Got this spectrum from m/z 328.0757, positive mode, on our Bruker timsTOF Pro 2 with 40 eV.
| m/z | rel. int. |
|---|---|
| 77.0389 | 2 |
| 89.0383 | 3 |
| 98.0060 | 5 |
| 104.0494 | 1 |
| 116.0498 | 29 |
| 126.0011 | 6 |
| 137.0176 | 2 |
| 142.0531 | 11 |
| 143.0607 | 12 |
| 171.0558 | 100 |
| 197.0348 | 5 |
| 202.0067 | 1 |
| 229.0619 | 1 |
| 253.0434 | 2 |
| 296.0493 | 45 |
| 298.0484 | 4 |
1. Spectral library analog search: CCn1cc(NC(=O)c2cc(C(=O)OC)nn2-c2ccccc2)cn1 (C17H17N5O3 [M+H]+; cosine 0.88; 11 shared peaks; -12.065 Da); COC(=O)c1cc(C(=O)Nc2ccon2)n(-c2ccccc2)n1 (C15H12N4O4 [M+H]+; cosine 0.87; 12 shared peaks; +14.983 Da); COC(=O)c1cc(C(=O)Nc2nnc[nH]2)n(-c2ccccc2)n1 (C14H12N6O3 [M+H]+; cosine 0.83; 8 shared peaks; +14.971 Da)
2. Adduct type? [M+H]+
3. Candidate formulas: C16H13N3O3S (+2.0 ppm), C13H11F6NO2 (-3.0 ppm), C13H11F2N3O5 (+5.3 ppm), C15H16Cl2FN3 (-6.4 ppm); 78 CHNOPSFCl formulas within 10 ppm
4. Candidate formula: C16H13N3O3S
5. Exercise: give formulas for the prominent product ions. 296.0493 C15H10N3O2S+; 171.0558 C10H7N2O+; 143.0607 C9H7N2+
6. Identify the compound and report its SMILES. COC(=O)c1cc(C(=O)Nc2ccsc2)n(-c2ccccc2)n1
7. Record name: methyl 1-phenyl-5-[(thiophen-3-yl)carbamoyl]-1H-pyrazole-3-carboxylate
